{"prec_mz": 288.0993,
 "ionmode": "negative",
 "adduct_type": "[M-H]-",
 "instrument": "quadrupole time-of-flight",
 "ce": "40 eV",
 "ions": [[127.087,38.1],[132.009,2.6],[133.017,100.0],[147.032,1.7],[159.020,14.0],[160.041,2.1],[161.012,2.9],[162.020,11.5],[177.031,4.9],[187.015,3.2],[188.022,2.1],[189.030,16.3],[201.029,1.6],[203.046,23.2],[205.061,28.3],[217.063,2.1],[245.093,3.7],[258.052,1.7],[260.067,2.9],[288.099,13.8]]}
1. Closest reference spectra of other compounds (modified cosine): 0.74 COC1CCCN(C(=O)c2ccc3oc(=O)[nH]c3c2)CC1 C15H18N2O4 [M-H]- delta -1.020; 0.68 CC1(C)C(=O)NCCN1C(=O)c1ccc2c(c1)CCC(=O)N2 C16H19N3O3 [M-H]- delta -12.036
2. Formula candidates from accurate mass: C14H15N3O4 (+1.1 ppm), C10H22F2NO2PS (-3.9 ppm), C13H20ClNO4 (-5.2 ppm), C12H14F3N3O2 (+9.6 ppm); 33 CHNOPSFCl formulas within 10 ppm
3. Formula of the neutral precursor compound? C14H15N3O4
4. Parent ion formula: C14H14N3O4-
5. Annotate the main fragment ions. 205.061 C10H9N2O3-; 203.046 C10H7N2O3-; 189.030 C9H5N2O3-; 133.017 C7H3NO2-; 127.087 C6H11N2O-
6. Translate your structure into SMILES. CCN(C(=O)c1ccc2oc(=O)[nH]c2c1)C1CCNC1=O
